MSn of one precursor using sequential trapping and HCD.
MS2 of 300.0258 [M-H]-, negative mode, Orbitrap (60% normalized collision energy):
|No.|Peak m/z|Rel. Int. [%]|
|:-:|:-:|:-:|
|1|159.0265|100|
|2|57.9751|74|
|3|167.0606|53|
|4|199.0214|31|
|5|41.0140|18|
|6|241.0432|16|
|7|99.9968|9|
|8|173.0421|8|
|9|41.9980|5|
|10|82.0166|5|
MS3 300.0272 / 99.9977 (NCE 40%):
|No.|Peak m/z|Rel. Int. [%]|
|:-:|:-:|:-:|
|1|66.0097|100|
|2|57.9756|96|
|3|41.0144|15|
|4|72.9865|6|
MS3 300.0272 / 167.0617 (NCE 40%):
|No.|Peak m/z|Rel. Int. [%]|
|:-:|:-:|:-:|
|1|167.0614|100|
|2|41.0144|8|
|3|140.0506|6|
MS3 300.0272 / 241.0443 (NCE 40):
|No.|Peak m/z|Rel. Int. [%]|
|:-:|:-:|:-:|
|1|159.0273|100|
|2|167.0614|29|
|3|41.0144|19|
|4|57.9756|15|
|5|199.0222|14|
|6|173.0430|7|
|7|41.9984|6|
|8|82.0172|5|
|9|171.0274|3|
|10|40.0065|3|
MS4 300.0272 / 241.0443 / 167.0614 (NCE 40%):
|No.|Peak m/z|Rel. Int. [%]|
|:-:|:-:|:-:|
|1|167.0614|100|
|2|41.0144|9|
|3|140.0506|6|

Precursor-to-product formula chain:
C14H10N3OS2-, minus C12H8OS gives C2H2N3S-
C14H10N3OS2-, minus CHNS gives C13H9N2OS-
Neutral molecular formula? C14H11N3OS2
Give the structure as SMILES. O=C(CSc1ccc2ccccc2c1)Nc1nncs1
